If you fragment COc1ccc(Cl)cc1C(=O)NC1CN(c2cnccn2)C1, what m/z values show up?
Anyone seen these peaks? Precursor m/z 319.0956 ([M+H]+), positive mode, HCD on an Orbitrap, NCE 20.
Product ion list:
strong (>30%): 134.0711 [C7H8N3+] 319.0953 [C15H16ClN4O2+]
medium (5-30%): 169.0050 [C8H6ClO2+]
weak (<5%): 108.0555 [C5H6N3+] 152.0815 180.9840 186.0314 [C8H9ClNO2+]
